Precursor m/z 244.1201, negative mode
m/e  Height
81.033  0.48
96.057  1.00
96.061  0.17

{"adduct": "[M-H]-", "candidate_formulas": "C12H15N5O (-1.2 ppm), C7H15F4N5 (+4.2 ppm), C10H20N3O2P (-7.9 ppm); 8 CHNOPSFCl formulas within 10 ppm", "formula": "C12H15N5O", "groups": "urea; pyridine; pyrazole", "name": "3-(1-methyl-1H-pyrazol-5-yl)-1-[(3-methylpyridin-2-yl)methyl]urea", "smiles": "Cc1cccnc1CNC(=O)Nc1ccnn1C", "instrument": "Bruker timsTOF Pro 2", "collision_energy": "40 eV", "ccs": "160.5"}
